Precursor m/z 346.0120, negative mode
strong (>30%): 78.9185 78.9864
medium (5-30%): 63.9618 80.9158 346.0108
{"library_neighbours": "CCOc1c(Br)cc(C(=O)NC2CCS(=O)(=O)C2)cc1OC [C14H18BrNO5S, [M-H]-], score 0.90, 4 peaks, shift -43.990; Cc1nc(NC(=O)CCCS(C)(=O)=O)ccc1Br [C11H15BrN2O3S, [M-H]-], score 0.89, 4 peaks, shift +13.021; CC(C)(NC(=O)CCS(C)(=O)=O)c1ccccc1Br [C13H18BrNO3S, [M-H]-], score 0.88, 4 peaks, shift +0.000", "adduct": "[M-H]-", "formula": "C13H18BrNO3S", "fragments": "78.9864 CH3O2S-; 78.9185 Br-; 63.9618 O2S-", "rdbe": "5", "groups": "amide; sulfone; benzene ring; aryl bromide", "smiles": "CC(CS(C)(=O)=O)C(=O)NC(C)c1ccccc1Br", "name": "N-[1-(2-bromophenyl)ethyl]-3-methanesulfonyl-2-methylpropanamide", "instrument": "Bruker timsTOF Pro 2", "collision_energy": "20/40/60 eV combined", "ccs": "169.9"}
